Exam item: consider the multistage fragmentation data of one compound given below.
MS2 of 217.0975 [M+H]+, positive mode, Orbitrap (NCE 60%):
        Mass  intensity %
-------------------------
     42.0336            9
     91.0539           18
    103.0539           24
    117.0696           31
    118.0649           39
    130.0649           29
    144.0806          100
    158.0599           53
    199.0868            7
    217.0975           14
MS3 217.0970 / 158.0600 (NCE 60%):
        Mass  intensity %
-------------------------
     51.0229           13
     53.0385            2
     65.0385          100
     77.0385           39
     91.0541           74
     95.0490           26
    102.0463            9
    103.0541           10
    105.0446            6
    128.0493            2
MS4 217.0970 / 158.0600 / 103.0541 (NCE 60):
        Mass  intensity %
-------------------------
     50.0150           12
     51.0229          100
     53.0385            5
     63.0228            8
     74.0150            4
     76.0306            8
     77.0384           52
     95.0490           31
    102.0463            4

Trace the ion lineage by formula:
C12H13N2O2+, minus C2H5NO gives C10H8NO+, minus C2HNO gives C8H7+
Formula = C12H12N2O2
Smiles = Cc1cccc(-c2nc(C(=O)O)c(C)[nH]2)c1
